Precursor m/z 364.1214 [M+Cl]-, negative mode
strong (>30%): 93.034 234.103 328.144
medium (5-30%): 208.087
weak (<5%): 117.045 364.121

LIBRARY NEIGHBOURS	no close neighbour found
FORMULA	C21H19N3O
PRECURSOR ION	C21H19ClN3O-
GROUPS	aniline nitrogen, benzene ring, imidazole
NAME	N-[1-(2-phenoxyethyl)-1H-benzimidazol-2-yl]-N-phenylamine
SMILES	c1ccc(Nc2nc3ccccc3n2CCOc2ccccc2)cc1
INSTRUMENT	Orbitrap ID-X
COLLISION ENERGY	NCE 15/20/60 merged
